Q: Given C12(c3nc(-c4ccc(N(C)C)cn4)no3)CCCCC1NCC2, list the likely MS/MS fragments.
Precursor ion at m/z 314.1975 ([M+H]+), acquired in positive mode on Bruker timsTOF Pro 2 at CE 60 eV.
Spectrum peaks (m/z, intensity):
m/z (Th): 163.0985,124.1127,122.0972,121.0768,96.0811,95.0861,94.0656,82.0650,81.0702,80.0499,79.0544,67.0544
int: 15,100,22,24,11,50,15,26,15,14,19,16
CCS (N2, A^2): 182.4
